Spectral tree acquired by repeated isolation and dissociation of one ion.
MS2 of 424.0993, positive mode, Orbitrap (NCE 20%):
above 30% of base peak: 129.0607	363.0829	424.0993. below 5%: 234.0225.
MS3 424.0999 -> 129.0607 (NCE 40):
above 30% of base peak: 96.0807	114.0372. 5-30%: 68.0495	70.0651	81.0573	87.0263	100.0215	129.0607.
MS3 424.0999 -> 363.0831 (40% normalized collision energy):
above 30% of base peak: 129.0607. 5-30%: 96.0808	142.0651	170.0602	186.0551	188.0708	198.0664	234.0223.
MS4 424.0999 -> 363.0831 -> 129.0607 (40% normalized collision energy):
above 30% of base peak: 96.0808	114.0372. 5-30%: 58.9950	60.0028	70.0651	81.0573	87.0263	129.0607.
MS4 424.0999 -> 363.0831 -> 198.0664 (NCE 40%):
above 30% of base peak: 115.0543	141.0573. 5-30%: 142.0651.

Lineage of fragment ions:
C18H22N3O5S2+ -(C12H11N2O5S)-> C6H11NS+
C18H22N3O5S2+ -(CH3NO2)-> C17H19N2O3S2+ -(C11H8NO3S)-> C6H11NS+
Which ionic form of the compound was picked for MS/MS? [M+H]+
From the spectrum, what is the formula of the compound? C18H21N3O5S2
Class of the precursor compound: Ethers
What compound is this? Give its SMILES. CC1(C)SCCN(S(=O)(=O)c2ccc(Oc3ccncc3)cc2)C1C(=O)NO
Any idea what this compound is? Prinomastat
